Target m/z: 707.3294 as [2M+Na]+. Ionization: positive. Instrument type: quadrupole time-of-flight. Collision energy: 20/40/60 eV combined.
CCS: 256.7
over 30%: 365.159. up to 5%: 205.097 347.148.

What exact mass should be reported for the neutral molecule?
342.1692
Give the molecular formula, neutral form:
C18H22N4O3
Peak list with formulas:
365.159 C18H22N4NaO3+
Calc. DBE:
10
Canonical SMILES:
CCC(C(=O)NCc1noc(-c2ccccc2C)n1)N1CCCC1=O
